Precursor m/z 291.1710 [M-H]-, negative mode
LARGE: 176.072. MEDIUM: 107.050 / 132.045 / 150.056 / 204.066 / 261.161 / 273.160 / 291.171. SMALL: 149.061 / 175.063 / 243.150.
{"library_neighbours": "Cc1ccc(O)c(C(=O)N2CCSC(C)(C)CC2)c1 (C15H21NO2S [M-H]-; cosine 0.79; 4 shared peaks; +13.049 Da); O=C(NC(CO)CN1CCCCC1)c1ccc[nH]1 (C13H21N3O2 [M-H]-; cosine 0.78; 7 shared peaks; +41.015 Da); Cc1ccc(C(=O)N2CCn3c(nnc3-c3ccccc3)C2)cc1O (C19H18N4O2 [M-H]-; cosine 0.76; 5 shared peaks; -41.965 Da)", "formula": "C16H24N2O3", "fragments": "273.160 C16H21N2O2-; 261.161 C15H21N2O2-; 204.066 C11H10NO3-; 176.072 C10H10NO2-; 175.063 C10H9NO2-; 150.056 C8H8NO2-; 132.045 C8H6NO-; 107.050 C7H7O-", "neutral_losses": "H2O (water) to 273.160, CH2O (formaldehyde) to 261.161", "smiles": "Cc1cccc(C(=O)NC(CO)CN2CCCCC2)c1O", "name": "2-hydroxy-N-[1-hydroxy-3-(piperidin-1-yl)propan-2-yl]-3-methylbenzamide", "instrument": "Bruker timsTOF Pro 2", "collision_energy": "40 eV", "ccs": "174.4"}
